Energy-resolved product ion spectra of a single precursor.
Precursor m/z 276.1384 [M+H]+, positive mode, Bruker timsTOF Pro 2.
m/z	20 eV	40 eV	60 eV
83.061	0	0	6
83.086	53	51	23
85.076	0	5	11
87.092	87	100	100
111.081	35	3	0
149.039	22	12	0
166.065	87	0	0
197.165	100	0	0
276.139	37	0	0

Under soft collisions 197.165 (C11H21N2O+) leads; under hard collisions 87.092 (C4H11N2+) leads.
Q: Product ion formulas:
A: 197.165 C11H21N2O+, 166.065 C4H12N3O2S+, 149.039 C4H9N2O2S+, 111.081 C7H11O+, 87.092 C4H11N2+, 85.076 C4H9N2+, 83.086 C6H11+
Q: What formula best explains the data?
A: C11H21N3O3S
Q: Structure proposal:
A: NS(=O)(=O)N1CCN(C(=O)CC2CCCC2)CC1
